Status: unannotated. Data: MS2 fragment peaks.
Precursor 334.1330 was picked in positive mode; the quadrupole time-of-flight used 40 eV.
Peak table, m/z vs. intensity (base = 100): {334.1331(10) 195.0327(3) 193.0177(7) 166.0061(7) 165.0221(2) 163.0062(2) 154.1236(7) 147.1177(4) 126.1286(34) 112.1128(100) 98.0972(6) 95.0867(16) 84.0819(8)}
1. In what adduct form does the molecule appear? [M+H]+
2. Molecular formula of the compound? C17H20ClN3O2
3. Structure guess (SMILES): CCC1CCCCN1C(=O)Cn1cnc2ccc(Cl)cc2c1=O
